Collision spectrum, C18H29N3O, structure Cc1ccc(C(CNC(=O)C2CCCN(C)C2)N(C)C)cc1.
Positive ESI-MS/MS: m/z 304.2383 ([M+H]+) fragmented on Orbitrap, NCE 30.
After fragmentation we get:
"No.","Mass","Abundance","assignment"
"1","126.091","100","C7H12NO+"
"2","259.181","84","C16H23N2O+"
"3","98.096","40","C6H12N+"
"4","241.170","3","C16H21N2+"
"5","58.065","2","C3H8N+"
